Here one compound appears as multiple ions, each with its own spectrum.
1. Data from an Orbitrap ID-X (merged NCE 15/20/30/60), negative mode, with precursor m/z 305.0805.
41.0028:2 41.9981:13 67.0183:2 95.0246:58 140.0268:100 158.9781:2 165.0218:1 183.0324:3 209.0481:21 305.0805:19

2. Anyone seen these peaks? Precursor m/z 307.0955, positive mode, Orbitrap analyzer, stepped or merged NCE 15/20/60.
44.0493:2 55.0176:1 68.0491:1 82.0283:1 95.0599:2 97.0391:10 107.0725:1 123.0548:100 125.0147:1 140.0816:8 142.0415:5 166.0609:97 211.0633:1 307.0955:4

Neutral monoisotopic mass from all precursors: 306.0878 from 305.0805 as [M-H]-; 306.0882 from 307.0955 as [M+H]+.
Q: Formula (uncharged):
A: C14H15ClN4O2
Q: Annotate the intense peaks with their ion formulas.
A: from the [M-H]- precursor, 209.0481 C10H10ClN2O-; 183.0324 C8H8ClN2O-; 140.0268 C7H7ClN-; 95.0246 C4H3N2O-; 41.9981 CNO-
Q: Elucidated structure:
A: C(Cn1ncccc1=O)NC(=O)Nc1cccc(Cl)c1C
